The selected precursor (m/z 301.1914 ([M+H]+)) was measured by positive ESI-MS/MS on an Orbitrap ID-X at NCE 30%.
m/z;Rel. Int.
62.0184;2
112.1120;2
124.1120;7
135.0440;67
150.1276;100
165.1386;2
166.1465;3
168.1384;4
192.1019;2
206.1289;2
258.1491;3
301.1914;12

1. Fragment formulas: 258.1491 C16H20NO2+; 150.1276 C10H16N+; 135.0440 C8H7O2+; 124.1120 C8H14N+
2. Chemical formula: C18H24N2O2
3. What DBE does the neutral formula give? 8
4. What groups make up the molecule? amide; methoxy; tertiary amine; benzene ring; pyrrolidine
5. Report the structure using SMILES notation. COc1ccccc1C(=O)N1CC(N2CC3CCCC3C2)C1
